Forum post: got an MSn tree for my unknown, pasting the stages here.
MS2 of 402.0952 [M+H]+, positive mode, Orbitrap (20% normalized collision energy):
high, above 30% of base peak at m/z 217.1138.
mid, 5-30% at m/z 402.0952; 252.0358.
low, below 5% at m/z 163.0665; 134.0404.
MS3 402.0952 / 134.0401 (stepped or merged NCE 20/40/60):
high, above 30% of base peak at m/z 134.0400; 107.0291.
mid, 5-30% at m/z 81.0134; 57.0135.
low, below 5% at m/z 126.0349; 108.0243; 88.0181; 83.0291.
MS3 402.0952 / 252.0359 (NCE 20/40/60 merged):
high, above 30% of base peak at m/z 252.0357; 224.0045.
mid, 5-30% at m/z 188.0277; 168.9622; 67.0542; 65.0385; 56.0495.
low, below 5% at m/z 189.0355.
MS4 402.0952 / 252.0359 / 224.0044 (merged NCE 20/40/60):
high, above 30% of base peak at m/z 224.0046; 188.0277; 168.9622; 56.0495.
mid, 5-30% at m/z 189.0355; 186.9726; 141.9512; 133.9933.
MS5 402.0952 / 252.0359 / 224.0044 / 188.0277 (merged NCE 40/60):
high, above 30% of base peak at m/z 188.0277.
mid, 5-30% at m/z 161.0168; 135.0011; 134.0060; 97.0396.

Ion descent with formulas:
C19H18ClFN5S+, minus C11H13ClN4S gives C8H5FN+
C19H18ClFN5S+, minus C8H7FN2 gives C11H11ClN3S+, minus C2H4 gives C9H7ClN3S+, minus ClH gives C9H6N3S+
Formula	C19H17ClFN5S
Smiles	N#Cc1cc(CN2CCC(Nc3ncnc4sc(Cl)cc34)CC2)ccc1F
